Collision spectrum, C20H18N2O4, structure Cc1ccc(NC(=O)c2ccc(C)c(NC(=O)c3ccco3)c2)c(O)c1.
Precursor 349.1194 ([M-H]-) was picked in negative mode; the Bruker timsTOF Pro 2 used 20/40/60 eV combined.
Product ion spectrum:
masses = [349.1236,281.0932,148.0433,263.0801]
heights = [100,65,31,10]
annotation = ["C20H17N2O4-","","C8H6NO2-",""]
CCS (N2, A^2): 197.7
